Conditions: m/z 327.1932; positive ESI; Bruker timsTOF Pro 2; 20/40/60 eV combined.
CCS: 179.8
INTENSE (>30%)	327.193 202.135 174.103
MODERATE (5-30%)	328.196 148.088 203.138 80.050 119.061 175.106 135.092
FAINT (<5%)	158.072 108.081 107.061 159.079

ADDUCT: [M+H]+
NEUTRAL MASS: 326.1855
FRAGMENTS: 202.135 C12H16N3+, 174.103 C10H12N3+, 148.088 C8H10N3+, 119.061 C7H7N2+, 80.050 C5H6N+
FORMULA: C17H22N6O
SMILES: N1(c2ccnc(C3CC3)n2)CCCC(n2ccc(C(=O)NC)n2)C1
